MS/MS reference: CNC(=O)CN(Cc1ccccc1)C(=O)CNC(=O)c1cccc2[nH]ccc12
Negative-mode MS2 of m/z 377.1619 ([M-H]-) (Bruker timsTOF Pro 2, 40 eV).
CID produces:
(108.054, 17)
(112.027, 5) = C4H4N2O2-
(116.049, 7)
(144.046, 14) = C9H6NO-
(155.063, 19) = C10H7N2-
(159.056, 93) = C9H7N2O-
(169.040, 18) = C10H5N2O-
(173.073, 30) = C10H9N2O-
(199.052, 42) = C11H7N2O2-
(228.077, 19) = C12H10N3O2-
(230.094, 100) = C12H12N3O2-
(302.128, 14) = C19H16N3O-
